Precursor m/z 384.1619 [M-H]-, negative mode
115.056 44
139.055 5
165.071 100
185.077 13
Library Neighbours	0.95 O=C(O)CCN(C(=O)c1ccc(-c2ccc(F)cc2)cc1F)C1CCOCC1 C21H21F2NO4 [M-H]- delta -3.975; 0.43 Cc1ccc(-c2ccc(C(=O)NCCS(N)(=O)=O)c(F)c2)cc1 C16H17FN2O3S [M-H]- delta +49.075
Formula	C22H24FNO4
Fragments	185.077 C13H10F-; 165.071 C13H9-
Rdbe	11
Groups	carboxylic acid; amide; benzene ring; aryl fluoride
Smiles	Cc1ccc(-c2ccc(C(=O)N(CCC(=O)O)C3CCOCC3)c(F)c2)cc1
Name	3-(1-{3-fluoro-4'-methyl-[1,1'-biphenyl]-4-yl}-N-(oxan-4-yl)formamido)propanoic acid
Instrument	Bruker timsTOF Pro 2
Collision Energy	60 eV
Ccs	204.9
